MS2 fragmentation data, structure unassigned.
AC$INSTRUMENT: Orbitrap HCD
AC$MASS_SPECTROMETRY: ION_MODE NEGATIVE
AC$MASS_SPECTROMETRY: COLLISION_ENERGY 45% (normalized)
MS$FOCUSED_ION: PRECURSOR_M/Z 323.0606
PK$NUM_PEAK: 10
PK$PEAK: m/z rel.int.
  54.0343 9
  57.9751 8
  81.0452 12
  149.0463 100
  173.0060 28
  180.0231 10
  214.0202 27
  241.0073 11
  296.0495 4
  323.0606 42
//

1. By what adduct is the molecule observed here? [M-H]-
2. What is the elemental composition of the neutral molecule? C16H12N4O2S
3. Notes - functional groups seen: amide; benzene ring; furan; pyrazole; thiazole
4. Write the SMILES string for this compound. Cn1nccc1C(=O)Nc1nc(-c2cc3ccccc3o2)cs1
